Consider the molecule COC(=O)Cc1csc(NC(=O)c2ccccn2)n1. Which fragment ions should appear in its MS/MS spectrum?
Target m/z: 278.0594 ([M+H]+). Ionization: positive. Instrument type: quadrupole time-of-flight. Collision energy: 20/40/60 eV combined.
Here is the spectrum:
- tall, 30-100%: 78.0342 218.0386 278.0596
- medium, 5-30%: 106.0291
- short, 0-5%: 246.0335 260.0490
Collision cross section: 159.6
